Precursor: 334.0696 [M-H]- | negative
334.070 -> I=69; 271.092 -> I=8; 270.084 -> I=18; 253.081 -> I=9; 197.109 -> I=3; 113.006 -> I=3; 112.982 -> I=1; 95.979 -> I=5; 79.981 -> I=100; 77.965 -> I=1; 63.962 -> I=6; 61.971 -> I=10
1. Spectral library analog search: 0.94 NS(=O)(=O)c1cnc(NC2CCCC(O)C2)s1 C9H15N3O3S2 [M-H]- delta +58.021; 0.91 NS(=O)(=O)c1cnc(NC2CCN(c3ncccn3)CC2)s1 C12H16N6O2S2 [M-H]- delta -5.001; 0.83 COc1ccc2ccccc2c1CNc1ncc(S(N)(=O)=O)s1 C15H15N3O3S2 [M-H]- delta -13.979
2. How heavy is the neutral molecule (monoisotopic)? 335.0762
3. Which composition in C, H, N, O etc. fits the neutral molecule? C15H17N3O2S2
4. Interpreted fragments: 253.081 C15H13N2S-; 95.979 C3N2S-; 79.981 H2NO2S-; 63.962 O2S-; 61.971 NOS-
5. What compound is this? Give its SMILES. s1c(S(N)(=O)=O)cnc1NCC1CC12CCc1ccccc12
6. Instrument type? Bruker timsTOF Pro 2
7. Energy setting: 20/40/60 eV combined
8. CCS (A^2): 182.0
